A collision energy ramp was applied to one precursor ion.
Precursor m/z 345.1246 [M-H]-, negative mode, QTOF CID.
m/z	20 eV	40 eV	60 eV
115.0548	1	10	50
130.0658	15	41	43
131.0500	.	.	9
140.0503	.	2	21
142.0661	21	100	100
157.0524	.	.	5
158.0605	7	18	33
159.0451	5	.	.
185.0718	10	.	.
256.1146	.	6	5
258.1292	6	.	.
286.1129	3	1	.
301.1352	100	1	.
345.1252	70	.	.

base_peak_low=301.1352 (C20H17N2O-); base_peak_high=142.0661 (C10H8N-)
Which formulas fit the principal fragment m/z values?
301.1352 C20H17N2O-; 158.0605 C10H8NO-; 142.0661 C10H8N-; 140.0503 C10H6N-; 130.0658 C9H8N-; 115.0548 C9H7-
Assigned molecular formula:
C21H18N2O3
Molecular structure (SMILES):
Cc1cc(C(=O)NC2(C(=O)O)Cc3ccccc3C2)c2ccccc2n1
